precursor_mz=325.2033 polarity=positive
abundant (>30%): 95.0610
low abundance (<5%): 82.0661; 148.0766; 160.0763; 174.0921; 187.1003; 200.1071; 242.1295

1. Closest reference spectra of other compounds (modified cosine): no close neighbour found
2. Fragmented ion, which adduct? [M+H]+
3. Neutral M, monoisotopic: 324.1950
4. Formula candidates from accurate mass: C19H24N4O (+3.1 ppm), C15H29FO6 (+3.7 ppm), C13H26F2N4O3 (-3.9 ppm); 23 CHNOPSFCl formulas within 10 ppm
5. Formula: C19H24N4O
6. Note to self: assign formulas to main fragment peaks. 174.0921 C11H12NO+; 160.0763 C10H10NO+; 148.0766 C9H10NO+; 95.0610 C5H7N2+
7. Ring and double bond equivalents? 10
8. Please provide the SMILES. COc1ccc2[nH]cc(C3CCN(Cc4ccnn4C)CC3)c2c1
9. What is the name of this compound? 5-methoxy-3-{1-[(1-methyl-1H-pyrazol-5-yl)methyl]piperidin-4-yl}-1H-indole
10. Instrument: Bruker timsTOF Pro 2
11. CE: 40 eV
12. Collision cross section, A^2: 183.5
